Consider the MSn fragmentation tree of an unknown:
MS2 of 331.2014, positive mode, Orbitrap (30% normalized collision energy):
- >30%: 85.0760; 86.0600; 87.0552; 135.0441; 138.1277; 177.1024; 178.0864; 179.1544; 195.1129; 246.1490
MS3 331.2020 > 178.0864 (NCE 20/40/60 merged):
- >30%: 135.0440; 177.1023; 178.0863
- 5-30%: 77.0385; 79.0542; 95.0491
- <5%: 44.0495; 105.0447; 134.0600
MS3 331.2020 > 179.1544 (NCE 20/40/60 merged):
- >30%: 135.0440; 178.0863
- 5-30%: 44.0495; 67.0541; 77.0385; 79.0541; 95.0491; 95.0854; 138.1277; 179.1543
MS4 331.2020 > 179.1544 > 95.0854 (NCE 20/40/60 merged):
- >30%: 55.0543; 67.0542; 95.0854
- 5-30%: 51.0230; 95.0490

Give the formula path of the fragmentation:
C19H27N2O3+ -(C9H15NO)-> C10H12NO2+
C19H27N2O3+ -(C8H8O3)-> C11H19N2+ -(C4H8N2)-> C7H11+
{"adduct": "[M+H]+", "formula": "C19H26N2O3", "smiles": "C1CCc2coc(C(=O)N3CCN(C(C)=O)C4(CCCCC4)C3)c21"}
